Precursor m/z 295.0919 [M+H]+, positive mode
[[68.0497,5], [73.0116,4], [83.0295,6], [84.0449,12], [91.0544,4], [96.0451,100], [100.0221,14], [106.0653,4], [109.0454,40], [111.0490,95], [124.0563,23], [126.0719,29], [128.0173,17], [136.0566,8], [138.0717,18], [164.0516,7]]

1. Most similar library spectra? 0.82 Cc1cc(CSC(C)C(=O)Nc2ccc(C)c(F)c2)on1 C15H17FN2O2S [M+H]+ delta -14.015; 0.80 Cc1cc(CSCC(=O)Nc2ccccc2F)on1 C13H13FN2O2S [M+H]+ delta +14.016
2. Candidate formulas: C12H9F3N6 (+1.9 ppm), C14H15FN2O2S (+2.7 ppm), C19H12F2O (-3.4 ppm); 49 CHNOPSFCl formulas within 10 ppm
3. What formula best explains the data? C14H15FN2O2S
4. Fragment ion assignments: 164.0516 C9H7FNO+; 138.0717 C8H9FN+; 136.0566 C8H7FN+; 126.0719 C7H9FN+; 124.0563 C7H7FN+; 109.0454 C7H6F+; 100.0221 C4H6NS+; 84.0449 C4H6NO+
5. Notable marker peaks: 109.0454 = fluorobenzyl
6. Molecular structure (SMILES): Cc1cc(CSCC(=O)Nc2ccc(C)c(F)c2)on1
7. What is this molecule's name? N-(3-fluoro-4-methylphenyl)-2-{[(3-methyl-1,2-oxazol-5-yl)methyl]sulfanyl}acetamide
8. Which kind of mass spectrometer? Bruker timsTOF Pro 2
9. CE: 60 eV
10. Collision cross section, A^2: 163.2
